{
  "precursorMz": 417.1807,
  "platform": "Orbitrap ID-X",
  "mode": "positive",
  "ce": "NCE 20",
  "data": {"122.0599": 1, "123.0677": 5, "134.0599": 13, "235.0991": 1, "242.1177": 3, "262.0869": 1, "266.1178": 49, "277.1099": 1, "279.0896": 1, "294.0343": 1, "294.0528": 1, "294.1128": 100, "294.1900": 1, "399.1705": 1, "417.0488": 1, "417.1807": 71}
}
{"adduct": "[M+H]+", "neutral_mass": "416.1736", "formula": "C25H24N2O4", "smiles": "COc1ccc(NC2=CC(c3cccc(OC)c3)N(c3ccc(OC)cc3)C2=O)cc1"}
